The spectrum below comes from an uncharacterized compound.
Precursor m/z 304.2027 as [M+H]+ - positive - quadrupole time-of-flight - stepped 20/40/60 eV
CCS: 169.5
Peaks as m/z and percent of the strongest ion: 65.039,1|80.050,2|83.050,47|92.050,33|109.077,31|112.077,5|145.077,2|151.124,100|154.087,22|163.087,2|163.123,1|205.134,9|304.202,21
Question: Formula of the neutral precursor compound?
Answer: C17H25N3O2
Question: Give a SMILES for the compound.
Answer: CC1CC1C(=O)NCCC(=O)N(Cc1ccccn1)C(C)C
